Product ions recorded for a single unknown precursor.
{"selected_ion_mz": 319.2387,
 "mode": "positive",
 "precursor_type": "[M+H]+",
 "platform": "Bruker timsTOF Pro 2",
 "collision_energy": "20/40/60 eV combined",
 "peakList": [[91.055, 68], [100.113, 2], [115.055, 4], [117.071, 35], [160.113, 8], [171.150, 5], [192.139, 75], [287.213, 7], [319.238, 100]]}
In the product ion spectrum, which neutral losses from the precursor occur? CH4O (methanol) to 287.213
Elemental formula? C19H30N2O2
Substance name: N-cyclohexyl-2-[(1-methoxy-3-phenylpropan-2-yl)(methyl)amino]acetamide
Give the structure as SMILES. C1(NC(=O)CN(C)C(COC)Cc2ccccc2)CCCCC1
